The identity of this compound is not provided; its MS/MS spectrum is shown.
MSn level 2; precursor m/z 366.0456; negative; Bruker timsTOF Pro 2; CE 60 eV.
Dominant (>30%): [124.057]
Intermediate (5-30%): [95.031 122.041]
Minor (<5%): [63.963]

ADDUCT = [M-H]-
NEUTRAL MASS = 367.0526
PRECURSOR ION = C16H13FNO6S-
FORMULA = C16H14FNO6S
RDBE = 10
GROUPS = carboxylic acid, aniline nitrogen, sulfonamide, benzene ring, aryl fluoride
SMILES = CN(c1ccc(F)cc1)S(=O)(=O)c1cc2c(c(C(=O)O)c1)OCCO2
